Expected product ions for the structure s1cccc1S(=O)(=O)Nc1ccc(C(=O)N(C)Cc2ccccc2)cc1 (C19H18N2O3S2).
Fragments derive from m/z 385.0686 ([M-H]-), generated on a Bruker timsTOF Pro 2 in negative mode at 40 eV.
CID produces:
146.9575, int 0.05
173.0299, int 0.07
229.0433, int 0.03
236.9923, int 1.00
251.0077, int 0.05
264.9867, int 0.04
293.0058, int 0.40
385.0682, int 0.61
Ion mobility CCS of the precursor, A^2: 195.8
